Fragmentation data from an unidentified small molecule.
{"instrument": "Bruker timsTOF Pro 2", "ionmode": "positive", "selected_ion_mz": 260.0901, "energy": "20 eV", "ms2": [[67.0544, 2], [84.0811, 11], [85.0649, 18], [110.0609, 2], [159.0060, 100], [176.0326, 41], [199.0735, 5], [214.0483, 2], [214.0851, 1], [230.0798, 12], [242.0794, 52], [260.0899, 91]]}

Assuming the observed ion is [M+H]+, M is 260.0901 - 1.0073 = 259.0828 Da.
Entry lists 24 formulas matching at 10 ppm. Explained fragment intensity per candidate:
C7H18FN3O2S2 +1.5 ppm, 99%
C8H18ClNO6 +2.2 ppm, 70%
C7H18NO7P +2.8 ppm, 98%
C12H12F3NO2 +3.1 ppm, 99%
C7H13ClF3N5 +6.4 ppm, 63%
Fragment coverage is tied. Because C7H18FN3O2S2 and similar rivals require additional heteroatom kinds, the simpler C12H12F3NO2 is chosen (+3.1 ppm; RDBE 6).
Major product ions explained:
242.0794 C12H11F3NO+, loss of water (H2O)
230.0798 C11H11F3NO+, loss of formaldehyde (CH2O)
176.0326 C7H5F3NO+, loss of C5H8O
159.0060 C7H2F3O+, loss of C5H11NO
85.0649 C5H9O+, loss of C7H4F3NO
84.0811 C5H10N+, loss of C7H3F3O2
Rough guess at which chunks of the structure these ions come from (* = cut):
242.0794 *CCC(NC(=O)c1c(F)ccc(F)c1F)C(*)C
230.0798 *CC(NC(=O)c1c(F)ccc(F)c1F)C(*)C
176.0326 *NC(=O)c1c(F)ccc(F)c1F
159.0060 *C(=O)c1c(F)ccc(F)c1F
We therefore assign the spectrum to CC1OCCC1NC(=O)c1c(F)ccc(F)c1F, a compound of formula C12H12F3NO2.
